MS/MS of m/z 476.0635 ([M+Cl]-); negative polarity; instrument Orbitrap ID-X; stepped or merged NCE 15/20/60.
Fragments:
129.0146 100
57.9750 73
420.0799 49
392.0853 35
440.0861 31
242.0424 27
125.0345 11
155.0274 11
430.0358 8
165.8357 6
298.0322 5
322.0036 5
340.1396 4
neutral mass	441.0959
formula	C22H17F2N3O3S
neutral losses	ClH (hydrogen chloride) to 440.0861
smiles	Cc1nc2scc(-c3cccc(NC(=O)COc4ccc(F)cc4F)c3)n2c(=O)c1C
